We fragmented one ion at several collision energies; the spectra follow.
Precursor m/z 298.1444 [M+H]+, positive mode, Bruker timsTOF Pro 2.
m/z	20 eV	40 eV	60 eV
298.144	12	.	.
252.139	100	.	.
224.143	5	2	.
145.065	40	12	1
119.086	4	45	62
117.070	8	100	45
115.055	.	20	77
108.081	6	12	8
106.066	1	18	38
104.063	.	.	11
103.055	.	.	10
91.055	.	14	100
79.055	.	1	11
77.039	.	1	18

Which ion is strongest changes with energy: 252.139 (C17H18NO+) at the low end, 91.055 (C7H7+) at the high end.
Can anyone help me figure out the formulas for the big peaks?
252.139 C17H18NO+; 145.065 C10H9O+; 119.086 C9H11+; 117.070 C9H9+; 115.055 C9H7+; 108.081 C7H10N+; 106.066 C7H8N+; 104.063 C8H8+
So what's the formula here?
C18H19NO3
Give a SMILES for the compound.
O=C(Cc1cc(C)ccc1C)Nc1cccc(CC(=O)O)c1
